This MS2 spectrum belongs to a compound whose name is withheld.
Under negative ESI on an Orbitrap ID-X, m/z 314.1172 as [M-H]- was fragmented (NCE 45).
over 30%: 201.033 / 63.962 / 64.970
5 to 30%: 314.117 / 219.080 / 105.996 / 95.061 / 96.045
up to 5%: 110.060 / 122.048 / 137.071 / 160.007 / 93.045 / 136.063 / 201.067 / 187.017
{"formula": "C13H21N3O4S", "groups": "tertiary amine; sulfonamide", "smiles": "C1CC(N2CC(NS(=O)(=O)c3c(C)noc3C)C2)CCO1"}
